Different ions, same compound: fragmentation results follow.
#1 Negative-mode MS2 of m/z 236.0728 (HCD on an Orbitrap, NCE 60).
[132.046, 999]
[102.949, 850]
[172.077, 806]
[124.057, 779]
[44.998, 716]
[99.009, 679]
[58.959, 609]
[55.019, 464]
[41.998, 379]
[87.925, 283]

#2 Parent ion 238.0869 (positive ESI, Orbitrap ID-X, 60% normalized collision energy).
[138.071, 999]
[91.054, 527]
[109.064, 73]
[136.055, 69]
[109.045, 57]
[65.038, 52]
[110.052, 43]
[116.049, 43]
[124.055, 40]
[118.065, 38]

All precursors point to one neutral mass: 237.0801 from 236.0728 as [M-H]-, 237.0796 from 238.0869 as [M+H]+.
Question: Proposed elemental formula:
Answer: C12H12FNO3
Question: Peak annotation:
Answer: from the [M+H]+ precursor, 138.071 C8H9FN+, 136.055 C8H7FN+, 110.052 C7H7F+, 109.045 C7H6F+, 91.054 C7H7+
Question: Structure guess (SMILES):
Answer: Cc1ccc(N2CC(C(=O)O)CC2=O)c(F)c1
